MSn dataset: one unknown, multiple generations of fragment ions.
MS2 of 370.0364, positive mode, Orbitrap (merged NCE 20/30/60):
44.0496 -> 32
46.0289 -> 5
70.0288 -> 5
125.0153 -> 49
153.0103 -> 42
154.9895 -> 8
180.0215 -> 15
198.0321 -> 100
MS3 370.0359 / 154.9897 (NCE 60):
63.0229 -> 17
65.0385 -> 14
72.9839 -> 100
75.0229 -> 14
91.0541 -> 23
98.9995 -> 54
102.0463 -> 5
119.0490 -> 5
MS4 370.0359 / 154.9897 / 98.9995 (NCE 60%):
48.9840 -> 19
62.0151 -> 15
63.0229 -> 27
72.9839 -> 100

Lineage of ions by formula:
C15H14Cl2N3O4+, minus C8H10ClN3O2 gives C7H4ClO2+, minus C2O2 gives C5H4Cl+
Identify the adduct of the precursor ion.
[M+H]+
Molecular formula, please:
C15H13Cl2N3O4
Which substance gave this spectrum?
2-(2-aminoethoxy)-5-chloro-N-(2-chloro-4-nitrophenyl)benzamide
Output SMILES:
NCCOc1ccc(Cl)cc1C(=O)Nc1ccc([N+](=O)[O-])cc1Cl
